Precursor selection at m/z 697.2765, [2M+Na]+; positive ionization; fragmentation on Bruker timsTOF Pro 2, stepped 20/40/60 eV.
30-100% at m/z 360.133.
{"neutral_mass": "337.1426", "formula": "C19H19N3O3"}
